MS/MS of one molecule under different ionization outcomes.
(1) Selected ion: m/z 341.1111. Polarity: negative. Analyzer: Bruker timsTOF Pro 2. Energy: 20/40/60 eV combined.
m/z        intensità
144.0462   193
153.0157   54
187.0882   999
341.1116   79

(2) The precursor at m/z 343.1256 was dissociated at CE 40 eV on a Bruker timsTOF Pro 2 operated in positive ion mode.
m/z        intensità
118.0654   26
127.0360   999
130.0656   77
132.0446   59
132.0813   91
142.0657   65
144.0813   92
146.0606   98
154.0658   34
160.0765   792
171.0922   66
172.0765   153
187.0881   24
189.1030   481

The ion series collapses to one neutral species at 342.1184 from 341.1111 as [M-H]-; 342.1183 from 343.1256 as [M+H]+.
Q: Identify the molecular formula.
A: C19H16F2N2O2
Q: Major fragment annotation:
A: from the [M+H]+ precursor, 171.0922 C11H11N2+; 144.0813 C10H10N+; 132.0813 C9H10N+; 130.0656 C9H8N+; 127.0360 C7H5F2+
Q: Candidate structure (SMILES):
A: O=C(Cc1cc(F)ccc1F)N1CCC2(C1)C(=O)Nc1ccccc12
